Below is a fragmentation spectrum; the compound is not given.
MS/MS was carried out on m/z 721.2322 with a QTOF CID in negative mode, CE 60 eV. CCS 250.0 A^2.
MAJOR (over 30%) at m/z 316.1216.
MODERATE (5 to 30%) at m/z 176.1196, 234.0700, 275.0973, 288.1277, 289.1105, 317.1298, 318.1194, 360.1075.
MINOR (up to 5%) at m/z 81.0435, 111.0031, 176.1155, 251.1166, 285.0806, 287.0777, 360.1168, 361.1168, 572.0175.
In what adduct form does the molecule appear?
[2M-H]-
Proposed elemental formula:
C18H20ClN3O3
Propose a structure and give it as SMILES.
Cn1nc(C(=O)O)cc1C(=O)N1CCCCCC1c1ccc(Cl)cc1
